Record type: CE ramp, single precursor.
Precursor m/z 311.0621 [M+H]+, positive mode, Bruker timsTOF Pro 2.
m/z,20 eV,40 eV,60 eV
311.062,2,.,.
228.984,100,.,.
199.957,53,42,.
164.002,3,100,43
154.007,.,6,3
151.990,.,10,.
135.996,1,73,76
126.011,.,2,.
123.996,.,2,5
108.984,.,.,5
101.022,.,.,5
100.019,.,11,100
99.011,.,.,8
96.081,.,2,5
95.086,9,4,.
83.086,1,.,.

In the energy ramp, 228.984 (C8H6ClN2O2S+) starts as the base peak and 100.019 (C7H2N+) ends as it.
1. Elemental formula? C14H15ClN2O2S
2. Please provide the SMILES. O=S(=O)(c1ccc(C#N)cc1Cl)N1CCC(C)=C(C)C1
